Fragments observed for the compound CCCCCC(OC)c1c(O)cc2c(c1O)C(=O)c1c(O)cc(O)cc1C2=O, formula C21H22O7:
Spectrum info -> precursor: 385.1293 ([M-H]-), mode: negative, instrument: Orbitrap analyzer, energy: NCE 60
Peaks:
[
(251.034 0.03) (C15H7O4-)
(256.036 0.06) (C14H8O5-)
(283.023 0.18) (C15H7O6-)
(295.023 1.00) (C16H7O6-)
(309.039 0.08) (C17H9O6-)
(353.101 0.12) (C20H17O6-)
]
